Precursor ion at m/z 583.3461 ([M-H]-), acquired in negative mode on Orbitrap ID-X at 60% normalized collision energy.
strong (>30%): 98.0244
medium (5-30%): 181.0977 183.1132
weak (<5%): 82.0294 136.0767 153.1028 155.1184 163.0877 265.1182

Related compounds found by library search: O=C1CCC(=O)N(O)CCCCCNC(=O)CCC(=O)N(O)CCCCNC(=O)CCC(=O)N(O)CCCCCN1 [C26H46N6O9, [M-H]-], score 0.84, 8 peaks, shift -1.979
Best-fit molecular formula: C27H48N6O8
Likely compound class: Phenylpropanoids and polyketides / Macrolactams
Biosynthetic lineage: Amino acids and Peptides / Oligopeptides / Cyclic peptides
SMILES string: O=C1CCC(=O)NCCCCCNC(=O)CCC(=O)N(O)CCCCCNC(=O)CCC(=O)N(O)CCCCCN1
Molecule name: dehydroxynocardamine
